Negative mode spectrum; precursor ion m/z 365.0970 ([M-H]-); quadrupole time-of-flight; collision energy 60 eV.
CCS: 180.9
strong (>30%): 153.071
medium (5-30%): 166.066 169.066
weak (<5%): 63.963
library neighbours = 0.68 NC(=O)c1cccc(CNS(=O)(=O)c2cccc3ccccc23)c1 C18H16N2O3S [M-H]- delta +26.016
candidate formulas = C20H18N2O3S (+1.3 ppm), C17H16F6O2 (-3.2 ppm), C16H17F2N4O2P (-3.9 ppm), C8H15F5N8OS (+9.0 ppm); 133 CHNOPSFCl formulas within 10 ppm
formula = C20H18N2O3S
precursor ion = C20H17N2O3S-
groups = amide; sulfonamide; benzene ring
smiles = NC(=O)C(NS(=O)(=O)c1ccccc1-c1ccccc1)c1ccccc1
